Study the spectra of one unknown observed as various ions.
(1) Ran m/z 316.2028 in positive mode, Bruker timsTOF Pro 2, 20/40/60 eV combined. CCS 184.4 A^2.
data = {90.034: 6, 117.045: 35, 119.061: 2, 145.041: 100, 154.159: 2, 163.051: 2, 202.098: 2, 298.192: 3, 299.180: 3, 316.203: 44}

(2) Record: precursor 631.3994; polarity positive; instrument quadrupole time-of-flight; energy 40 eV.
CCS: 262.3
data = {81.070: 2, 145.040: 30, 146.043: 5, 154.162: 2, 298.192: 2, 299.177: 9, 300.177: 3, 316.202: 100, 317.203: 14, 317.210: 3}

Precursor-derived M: 315.1955 from 316.2028 as [M+H]+, 315.1961 from 631.3994 as [2M+H]+.
Question: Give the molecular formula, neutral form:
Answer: C18H25N3O2
Question: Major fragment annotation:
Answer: from the [M+H]+ precursor, 145.041 C8H5N2O+; 117.045 C7H5N2+
Question: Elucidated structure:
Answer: O=C(NCC(CO)CC1CCCCC1)c1ccc2[nH]cnc2c1
